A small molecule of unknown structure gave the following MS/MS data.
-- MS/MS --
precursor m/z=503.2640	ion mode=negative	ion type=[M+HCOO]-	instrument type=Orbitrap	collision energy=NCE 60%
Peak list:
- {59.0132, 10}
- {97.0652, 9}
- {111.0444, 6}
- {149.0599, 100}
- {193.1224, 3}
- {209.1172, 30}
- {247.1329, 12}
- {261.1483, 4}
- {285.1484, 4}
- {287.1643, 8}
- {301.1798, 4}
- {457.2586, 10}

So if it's [M+HCOO]-, the molecule itself is 503.2640 - 44.9982 = 458.2658 Da.
We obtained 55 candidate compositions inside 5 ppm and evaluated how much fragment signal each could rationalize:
C21H31FN10O -1.8 ppm, 100%
C27H38O6 -2.3 ppm, 100%
C23H35ClN8 -3.3 ppm, 100%
Parsimony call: C27H38O6 (-2.3 ppm, RDBE 9) beats C23H35ClN8, which covers the fragments equally but needs more heteroatom kinds.
Observed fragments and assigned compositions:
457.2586 C27H37O6-, loss of formic acid from the adduct (CH2O2)
287.1643 C18H23O3-, loss of C10H16O5
247.1329 C15H19O3-, loss of C13H20O5
209.1172 C12H17O3-, loss of C16H22O5
149.0599 C9H9O2-, loss of C19H30O6
97.0652 C6H9O-, loss of C22H30O7
59.0132 C2H3O2-, loss of C26H36O6; acetate or sugar cross-ring ion
Matched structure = lucidenic acid A, C27H38O6, CC(CCC(=O)O)C1CC(=O)C2(C)C3=C(C(=O)CC12C)C1(C)CCC(=O)C(C)(C)C1CC3O
Some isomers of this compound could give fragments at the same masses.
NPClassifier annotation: Terpenoids; Triterpenoids
Primary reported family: Ganodermataceae
